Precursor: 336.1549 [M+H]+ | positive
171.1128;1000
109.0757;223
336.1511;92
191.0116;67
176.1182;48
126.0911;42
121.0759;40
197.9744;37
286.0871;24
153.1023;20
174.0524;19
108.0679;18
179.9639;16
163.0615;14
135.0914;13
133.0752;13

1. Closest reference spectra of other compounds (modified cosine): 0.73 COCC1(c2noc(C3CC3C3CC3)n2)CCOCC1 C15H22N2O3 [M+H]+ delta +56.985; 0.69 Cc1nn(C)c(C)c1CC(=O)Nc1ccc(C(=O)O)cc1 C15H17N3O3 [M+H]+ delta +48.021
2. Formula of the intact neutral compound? C16H21N3O5
3. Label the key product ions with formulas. 171.1128 C8H15N2O2+, 126.0911 C7H12NO+, 121.0759 C7H9N2+, 109.0757 C6H9N2+
4. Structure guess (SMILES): CC(C(=O)Nc1ccc2c(c1)OCO2)N1CCCC(O)(C(N)=O)C1
5. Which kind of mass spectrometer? Orbitrap ID-X
6. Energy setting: NCE 30
